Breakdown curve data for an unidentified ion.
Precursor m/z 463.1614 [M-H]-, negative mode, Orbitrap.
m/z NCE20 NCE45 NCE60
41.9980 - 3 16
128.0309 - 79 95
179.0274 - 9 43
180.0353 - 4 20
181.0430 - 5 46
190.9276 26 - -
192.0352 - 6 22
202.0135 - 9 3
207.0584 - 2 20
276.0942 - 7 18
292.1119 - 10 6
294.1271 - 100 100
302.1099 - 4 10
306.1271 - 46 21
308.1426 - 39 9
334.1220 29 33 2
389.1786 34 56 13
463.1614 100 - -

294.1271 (C14H20N3O2S-) becomes the base peak at high energy, while 463.1614 (C22H25F2N4O3S-) holds that role at low energy.
Fragments	334.1220 C16H20N3O3S-, 306.1271 C15H20N3O2S-, 294.1271 C14H20N3O2S-, 128.0309 C6H4F2N-, 41.9980 CNO-
Formula	C22H26F2N4O3S
Smiles	O=C(CSc1nc(=O)n(CCN2CCOCC2)c2c1CCCC2)Nc1ccc(F)c(F)c1
